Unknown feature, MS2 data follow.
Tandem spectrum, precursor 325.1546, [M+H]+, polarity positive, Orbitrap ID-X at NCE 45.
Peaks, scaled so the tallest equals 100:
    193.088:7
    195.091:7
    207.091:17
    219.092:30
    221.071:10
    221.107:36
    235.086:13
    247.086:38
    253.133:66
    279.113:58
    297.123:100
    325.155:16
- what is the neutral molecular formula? C19H20N2O3
- Resolved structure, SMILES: CCOC(=O)c1cnc2c(ccc3ccccc32)c1NCCOC
